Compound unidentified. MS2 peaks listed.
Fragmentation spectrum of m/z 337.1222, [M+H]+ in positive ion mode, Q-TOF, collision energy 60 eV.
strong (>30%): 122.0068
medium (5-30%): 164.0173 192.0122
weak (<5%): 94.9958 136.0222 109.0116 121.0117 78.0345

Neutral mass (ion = [M+H]+): 337.1222 - 1.0073 = 336.1149 Da.
Formula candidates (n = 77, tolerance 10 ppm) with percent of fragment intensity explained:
C9H20N8O2S2 -0.4 ppm, 66%
C16H20N2O4S +1.6 ppm, 97%
C17H16N6S -2.4 ppm, 66%
C10H21N6O3PS +4.7 ppm, 85%
The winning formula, C16H20N2O4S, shows a +1.6 ppm deviation and RDBE 8.
Sub-formulas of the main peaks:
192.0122 C9H6NO2S+, loss of C7H15NO2
164.0173 C8H6NOS+, loss of C8H15NO3
136.0222 C7H6NS+, loss of C9H15NO4
122.0068 C6H4NS+, loss of C10H17NO4
Suggested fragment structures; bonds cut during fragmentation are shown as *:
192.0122 *C(=O)c1ccc2c(c1)NC(=O)CS2
164.0173 *c1ccc2c(c1)NC(=O)CS2
These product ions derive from O=C1CSc2ccc(C(=O)NCC(CC(C)C)C(=O)O)cc2N1, molecular formula C16H20N2O4S.
